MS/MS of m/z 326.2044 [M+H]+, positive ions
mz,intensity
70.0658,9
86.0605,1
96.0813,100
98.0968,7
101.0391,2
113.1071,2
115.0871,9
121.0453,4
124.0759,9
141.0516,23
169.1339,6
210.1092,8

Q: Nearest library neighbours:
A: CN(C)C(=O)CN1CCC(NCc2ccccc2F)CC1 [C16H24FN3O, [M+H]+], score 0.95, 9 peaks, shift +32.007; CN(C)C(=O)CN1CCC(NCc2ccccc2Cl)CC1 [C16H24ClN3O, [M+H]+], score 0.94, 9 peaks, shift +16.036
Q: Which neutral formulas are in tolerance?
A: C19H29ClFN (-0.4 ppm), C17H25F2N3O (+1.7 ppm), C15H30F2NO2P (-3.4 ppm), C10H22F3N9 (+6.4 ppm), C12H28FN5O2S (+7.2 ppm); 20 CHNOPSFCl formulas within 10 ppm
Q: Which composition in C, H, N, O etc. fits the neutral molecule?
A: C17H25F2N3O
Q: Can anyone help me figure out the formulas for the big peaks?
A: 141.0516 C8H7F2+, 124.0759 C7H10NO+, 115.0871 C5H11N2O+, 96.0813 C6H10N+, 70.0658 C4H8N+
Q: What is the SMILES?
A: CC(NC1CCN(CC(=O)N(C)C)CC1)c1cc(F)cc(F)c1
Q: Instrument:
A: Bruker timsTOF Pro 2
Q: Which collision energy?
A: 40 eV
Q: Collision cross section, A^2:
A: 176.5
